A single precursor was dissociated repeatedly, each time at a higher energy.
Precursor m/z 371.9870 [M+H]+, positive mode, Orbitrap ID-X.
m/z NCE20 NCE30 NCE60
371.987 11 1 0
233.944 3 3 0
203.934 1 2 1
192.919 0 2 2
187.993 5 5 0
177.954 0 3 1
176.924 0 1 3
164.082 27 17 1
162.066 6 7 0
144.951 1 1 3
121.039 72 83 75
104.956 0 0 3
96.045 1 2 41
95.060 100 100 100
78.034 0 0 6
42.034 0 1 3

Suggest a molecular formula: C13H10ClN3O4S2
Proposed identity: Lornoxicam
Structure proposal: CN1C(C(=O)Nc2ccccn2)=C(O)c2sc(Cl)cc2S1(=O)=O
